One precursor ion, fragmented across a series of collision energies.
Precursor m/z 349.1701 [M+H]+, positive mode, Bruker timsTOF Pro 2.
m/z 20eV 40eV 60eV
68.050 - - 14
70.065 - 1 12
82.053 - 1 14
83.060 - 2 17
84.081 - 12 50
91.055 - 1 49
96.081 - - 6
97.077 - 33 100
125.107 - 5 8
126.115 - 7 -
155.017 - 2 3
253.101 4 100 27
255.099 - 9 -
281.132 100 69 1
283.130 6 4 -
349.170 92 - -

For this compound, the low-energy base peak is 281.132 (C14H21N2O2S+) and the high-energy base peak is 97.077 (C5H9N2+).
Neutral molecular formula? C17H24N4O2S. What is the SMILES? Cc1ccc(S(=O)(=O)N2CCN(CCCn3ccnc3)CC2)cc1.
